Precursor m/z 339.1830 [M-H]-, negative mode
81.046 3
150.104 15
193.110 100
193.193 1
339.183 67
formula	C19H24N4O2
fragments	193.110 C9H13N4O-; 150.104 C8H12N3-
smiles	Cc1ccc(CCC(=O)N2CCCC(c3cc(C(N)=O)[nH]n3)C2)cc1
instrument	Bruker timsTOF Pro 2
collision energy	stepped 20/40/60 eV
ccs	187.6
